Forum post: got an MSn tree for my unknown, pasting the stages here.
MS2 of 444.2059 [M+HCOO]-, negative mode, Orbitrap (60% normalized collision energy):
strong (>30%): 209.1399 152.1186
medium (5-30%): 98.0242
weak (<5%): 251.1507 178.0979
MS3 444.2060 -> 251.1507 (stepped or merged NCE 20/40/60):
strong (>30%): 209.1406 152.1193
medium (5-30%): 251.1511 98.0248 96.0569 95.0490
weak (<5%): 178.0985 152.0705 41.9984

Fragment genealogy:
C22H27FN5O4- -(C10H8FNO2)-> C12H19N4O2-
Q: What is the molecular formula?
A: C21H26FN5O2
Q: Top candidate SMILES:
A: CC(=O)NC(Cc1c[nH]c2cc(F)ccc12)C(=O)Nc1cc(CC(C)(C)C)[nH]n1
